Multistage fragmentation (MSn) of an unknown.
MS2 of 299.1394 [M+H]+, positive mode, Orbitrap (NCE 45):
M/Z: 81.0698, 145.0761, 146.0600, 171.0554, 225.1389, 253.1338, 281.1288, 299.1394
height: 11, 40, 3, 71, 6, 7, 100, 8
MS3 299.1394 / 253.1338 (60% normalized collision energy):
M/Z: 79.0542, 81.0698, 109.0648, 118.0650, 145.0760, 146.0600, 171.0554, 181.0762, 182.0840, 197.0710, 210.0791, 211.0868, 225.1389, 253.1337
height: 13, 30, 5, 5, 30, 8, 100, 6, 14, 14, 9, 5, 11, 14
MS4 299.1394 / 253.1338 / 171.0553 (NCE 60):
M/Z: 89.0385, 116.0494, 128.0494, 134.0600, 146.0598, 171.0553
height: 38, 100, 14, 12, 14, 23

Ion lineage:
C17H19N2O3+, minus CH2O2 gives C16H17N2O+, minus C6H10 gives C10H7N2O+
FORMULA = C17H18N2O3
SMILES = C1CCC(C(=O)O)C(C(=O)Nc2cnc3ccccc3c2)C1
